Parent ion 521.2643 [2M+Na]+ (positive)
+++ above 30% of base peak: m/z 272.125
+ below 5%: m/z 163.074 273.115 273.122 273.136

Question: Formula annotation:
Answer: C14H19NO3
Question: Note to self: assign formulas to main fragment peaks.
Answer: 272.125 C14H19NNaO3+
Question: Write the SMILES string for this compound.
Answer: COC(=O)C(C)(C)NC(=O)Cc1ccccc1C
Question: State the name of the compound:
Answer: methyl 2-methyl-2-[2-(2-methylphenyl)acetamido]propanoate
Question: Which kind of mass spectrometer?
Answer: Bruker timsTOF Pro 2
Question: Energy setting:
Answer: 40 eV
Question: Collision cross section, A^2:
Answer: 228.0
